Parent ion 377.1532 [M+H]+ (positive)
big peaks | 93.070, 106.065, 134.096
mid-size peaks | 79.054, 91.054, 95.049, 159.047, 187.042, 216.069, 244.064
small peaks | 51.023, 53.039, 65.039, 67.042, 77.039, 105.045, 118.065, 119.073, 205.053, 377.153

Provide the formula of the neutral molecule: C19H24N2O4S. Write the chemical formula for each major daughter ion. 244.064 C10H14NO4S+, 216.069 C9H14NO3S+, 134.096 C9H12N+, 106.065 C7H8N+, 93.070 C7H9+. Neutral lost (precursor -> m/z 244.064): C9H11N. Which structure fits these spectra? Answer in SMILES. O=C(NCC(=O)N1CCCc2ccccc21)C1CC12CCS(=O)(=O)CC2. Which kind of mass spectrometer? Orbitrap ID-X, MSn scans merged into one pseudo-MS2. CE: stepped or merged NCE 15/20/40/60.
